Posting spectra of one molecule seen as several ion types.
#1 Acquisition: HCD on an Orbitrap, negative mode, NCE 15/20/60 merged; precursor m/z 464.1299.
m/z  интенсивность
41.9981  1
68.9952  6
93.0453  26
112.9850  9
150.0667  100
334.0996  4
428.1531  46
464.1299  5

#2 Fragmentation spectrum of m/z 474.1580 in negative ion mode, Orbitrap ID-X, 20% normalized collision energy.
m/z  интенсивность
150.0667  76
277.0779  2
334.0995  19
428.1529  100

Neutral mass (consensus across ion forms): 429.1605 from 464.1299 as [M+Cl]-; 429.1598 from 474.1580 as [M+HCOO]-
FORMULA	C24H20FN5O2
FRAGMENTS	from the [M+Cl]- precursor, 428.1531 C24H19FN5O2-; 334.0996 C19H13FN3O2-; 150.0667 C7H8N3O-; 93.0453 C5H5N2-
SMILES	O=C(Cc1cn(-c2ccccc2)nc1-c1ccc(F)cc1)NCC(=O)Nc1cccnc1
